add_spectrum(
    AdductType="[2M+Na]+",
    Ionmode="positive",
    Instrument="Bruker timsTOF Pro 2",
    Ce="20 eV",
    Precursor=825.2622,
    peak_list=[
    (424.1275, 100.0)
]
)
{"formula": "C18H19F4N3O3"}
